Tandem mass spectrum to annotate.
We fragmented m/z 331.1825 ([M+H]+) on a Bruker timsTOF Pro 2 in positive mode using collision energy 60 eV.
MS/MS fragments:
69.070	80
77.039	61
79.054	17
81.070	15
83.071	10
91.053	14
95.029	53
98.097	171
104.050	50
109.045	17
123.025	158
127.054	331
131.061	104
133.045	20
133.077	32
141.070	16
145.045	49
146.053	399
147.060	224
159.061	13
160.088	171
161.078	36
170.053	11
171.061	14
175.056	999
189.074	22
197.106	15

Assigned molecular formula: C19H23FN2O2. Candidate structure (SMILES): C(CC(=O)NC1(C)CCNCC1)c1ccc(-c2ccccc2F)o1.
